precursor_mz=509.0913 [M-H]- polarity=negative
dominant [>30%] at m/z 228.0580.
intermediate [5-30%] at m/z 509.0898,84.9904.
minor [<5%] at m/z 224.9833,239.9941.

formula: C24H22ClF3N2O3S
fragments: 228.0580 C14H11ClN-; 84.9904 CF3O-
smiles: O=S(=O)(NCCCN1c2ccccc2CCc2ccc(Cl)cc21)c1ccc(OC(F)(F)F)cc1
name: RTC-5
instrument: Orbitrap ID-X, MSn scans merged into one pseudo-MS2
collision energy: stepped or merged NCE 20/40/45/60
